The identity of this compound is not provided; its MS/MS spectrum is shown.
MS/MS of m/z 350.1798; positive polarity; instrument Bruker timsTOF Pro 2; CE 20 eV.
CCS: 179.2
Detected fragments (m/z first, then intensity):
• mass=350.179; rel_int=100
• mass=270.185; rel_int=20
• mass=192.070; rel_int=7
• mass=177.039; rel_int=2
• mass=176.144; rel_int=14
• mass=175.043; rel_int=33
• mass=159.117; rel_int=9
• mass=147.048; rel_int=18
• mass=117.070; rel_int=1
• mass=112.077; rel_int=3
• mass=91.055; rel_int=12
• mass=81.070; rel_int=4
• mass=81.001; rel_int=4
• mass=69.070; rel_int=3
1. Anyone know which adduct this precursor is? [M+H]+
2. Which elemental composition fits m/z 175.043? C7H11O3S+
3. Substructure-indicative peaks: 91.055 = benzyl/tropylium
4. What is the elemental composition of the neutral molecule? C19H27NO3S
5. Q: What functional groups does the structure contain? amide; sulfone; benzene ring
6. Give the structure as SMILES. CS(=O)(=O)CC1(CC(=O)NCC2(Cc3ccccc3)CCC2)CC1
